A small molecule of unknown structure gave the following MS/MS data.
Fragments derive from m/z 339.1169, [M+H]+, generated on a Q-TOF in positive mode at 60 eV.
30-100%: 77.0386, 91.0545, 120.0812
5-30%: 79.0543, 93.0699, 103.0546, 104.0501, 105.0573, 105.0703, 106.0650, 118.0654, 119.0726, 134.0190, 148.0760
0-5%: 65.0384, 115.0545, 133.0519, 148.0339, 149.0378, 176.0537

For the [M+H]+ case the neutral comes to 339.1169 - 1.0073 = 338.1096 Da.
Within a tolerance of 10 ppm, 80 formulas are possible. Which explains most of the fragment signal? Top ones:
C12H18N8S2 +0.1 ppm, 99%
C16H19FN2O3S -1.2 ppm, 100%
C10H20FN6O2PS +1.8 ppm, 100%
C19H18N2O2S +2.1 ppm, 100%
C9H16F2N8O2S +3.3 ppm, 100%
Candidate C19H18N2O2S preferred (+2.1 ppm, RDBE 12); candidates such as C16H19FN2O3S achieve the same coverage only with more heteroatom kinds.
Fragment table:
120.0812 C8H10N+, loss of C11H9NO2S
118.0654 C8H8N+, loss of C11H11NO2S
105.0573 C7H7N+, loss of C12H12NO2S
104.0501 C7H6N+, loss of C12H13NO2S
91.0545 C7H7+, loss of C12H12N2O2S
79.0543 C6H7+, loss of C13H12N2O2S
77.0386 C6H5+, loss of C13H14N2O2S; phenyl
Assign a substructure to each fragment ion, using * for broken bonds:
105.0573 *N(C)c1ccccc1
104.0501 *N(C)c1ccccc1
91.0545 *c1ccc(C)cc1
79.0543 *c1ccccc1
The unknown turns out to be N-methyl-2-[4-(4-methylphenyl)-2-oxo-2,3-dihydro-1,3-thiazol-3-yl]-N-phenylacetamide; its formula is C19H18N2O2S and its SMILES is Cc1ccc(-c2csc(=O)n2CC(=O)N(C)c2ccccc2)cc1.
